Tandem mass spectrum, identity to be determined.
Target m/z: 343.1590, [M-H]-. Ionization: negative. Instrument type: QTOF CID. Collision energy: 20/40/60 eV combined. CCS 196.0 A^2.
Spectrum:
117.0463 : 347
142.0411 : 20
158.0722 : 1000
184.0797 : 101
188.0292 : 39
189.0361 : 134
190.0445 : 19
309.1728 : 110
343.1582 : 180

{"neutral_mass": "344.1671", "precursor_ion": "C18H23N4OS-", "fragments": "188.0292 C9H6N3S-, 184.0797 C9H14NOS-, 158.0722 C9H8N3-", "formula": "C18H24N4OS", "rdbe": "9", "groups": "amide; thioether; benzene ring; pyrimidine", "smiles": "CC(SCc1nc(N)c2ccccc2n1)C(=O)NC1CCCCC1"}
